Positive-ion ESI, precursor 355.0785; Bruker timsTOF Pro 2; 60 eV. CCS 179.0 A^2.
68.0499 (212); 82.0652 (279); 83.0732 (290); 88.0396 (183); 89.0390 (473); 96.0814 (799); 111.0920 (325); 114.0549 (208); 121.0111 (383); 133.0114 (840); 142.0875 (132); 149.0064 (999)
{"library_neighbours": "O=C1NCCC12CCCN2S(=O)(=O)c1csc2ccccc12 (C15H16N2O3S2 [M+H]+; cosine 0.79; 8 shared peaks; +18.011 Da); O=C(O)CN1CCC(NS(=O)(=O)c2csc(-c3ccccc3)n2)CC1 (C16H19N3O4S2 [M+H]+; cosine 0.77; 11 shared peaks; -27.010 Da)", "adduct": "[M+H]+", "formula": "C15H18N2O4S2", "smiles": "O=C(O)CN1CCC(NS(=O)(=O)c2csc3ccccc23)CC1"}
